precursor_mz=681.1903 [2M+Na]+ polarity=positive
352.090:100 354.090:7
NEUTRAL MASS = 329.0998
FORMULA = C17H16FN3OS
INSTRUMENT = Bruker timsTOF Pro 2
COLLISION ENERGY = stepped 20/40/60 eV
CCS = 250.6
